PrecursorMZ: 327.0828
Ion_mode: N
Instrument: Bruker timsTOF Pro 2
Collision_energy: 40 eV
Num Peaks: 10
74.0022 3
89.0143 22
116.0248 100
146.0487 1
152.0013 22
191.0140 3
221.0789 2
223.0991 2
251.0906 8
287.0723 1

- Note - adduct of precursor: [M-H]-
- Neutral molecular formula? C14H15ClF2N4O
- SMILES: C(F)(F)C1(C(=O)NCc2nnc3ccc(Cl)cn23)CCCC1
